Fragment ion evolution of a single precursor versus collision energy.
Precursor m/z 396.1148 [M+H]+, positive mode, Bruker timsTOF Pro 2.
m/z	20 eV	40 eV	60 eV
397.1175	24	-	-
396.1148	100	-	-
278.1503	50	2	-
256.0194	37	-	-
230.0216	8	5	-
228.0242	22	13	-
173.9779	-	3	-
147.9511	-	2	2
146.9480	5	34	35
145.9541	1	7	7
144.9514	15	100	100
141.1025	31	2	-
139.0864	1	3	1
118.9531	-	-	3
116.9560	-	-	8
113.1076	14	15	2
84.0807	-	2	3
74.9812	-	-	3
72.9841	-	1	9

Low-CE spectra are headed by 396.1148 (C18H23ClN3O3S+); high-CE spectra are headed by 144.9514 (C5H2ClOS+).
1. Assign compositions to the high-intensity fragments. 278.1503 C14H20N3O3+; 256.0194 C11H11ClNO2S+; 228.0242 C10H11ClNOS+; 144.9514 C5H2ClOS+; 141.1025 C7H13N2O+; 113.1076 C6H13N2+
2. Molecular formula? C18H22ClN3O3S
3. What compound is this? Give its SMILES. O=C(c1ccc(Cl)s1)N1CCC(C(=O)N2CCN(C3CC3)C(=O)C2)CC1
4. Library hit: 4-[1-(5-chlorothiophene-2-carbonyl)piperidine-4-carbonyl]-1-cyclopropylpiperazin-2-one
